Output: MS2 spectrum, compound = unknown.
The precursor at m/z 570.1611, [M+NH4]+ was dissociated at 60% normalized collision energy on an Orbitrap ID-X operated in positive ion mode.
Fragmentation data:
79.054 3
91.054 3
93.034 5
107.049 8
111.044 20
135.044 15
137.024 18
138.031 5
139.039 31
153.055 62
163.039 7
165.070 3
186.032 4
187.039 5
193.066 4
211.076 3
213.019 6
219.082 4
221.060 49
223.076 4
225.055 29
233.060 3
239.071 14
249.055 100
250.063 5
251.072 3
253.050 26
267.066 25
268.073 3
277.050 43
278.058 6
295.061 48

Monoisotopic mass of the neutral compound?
552.1268
Anyone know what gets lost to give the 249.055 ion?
C12H19NO9
Give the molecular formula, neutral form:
C28H24O12
Biosynthetic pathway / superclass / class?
Shikimates and Phenylpropanoids / Lignans
Which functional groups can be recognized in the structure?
carboxylic acid, ester, phenol, methoxy, benzene ring
Translate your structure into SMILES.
COC(=O)C1c2c(C=CC(=O)OC(Cc3ccc(O)c(O)c3)C(=O)O)ccc(O)c2OC1c1ccc(O)c(O)c1
Name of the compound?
Monomethyl lithospermate
